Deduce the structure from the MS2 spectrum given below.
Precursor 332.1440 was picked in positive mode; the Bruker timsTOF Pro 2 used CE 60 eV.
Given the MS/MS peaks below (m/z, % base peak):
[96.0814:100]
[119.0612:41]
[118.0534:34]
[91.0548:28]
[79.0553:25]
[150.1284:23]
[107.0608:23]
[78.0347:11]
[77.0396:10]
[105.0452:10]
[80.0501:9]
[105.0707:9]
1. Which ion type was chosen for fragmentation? [M+H]+
2. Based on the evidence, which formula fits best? C17H21N3O2S
3. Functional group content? nitrile, sulfonamide, pyridine, piperidine
4. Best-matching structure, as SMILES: c1nc(C)c(C#N)cc1S(=O)(=O)N1CCCC2(CC=CCC2)C1
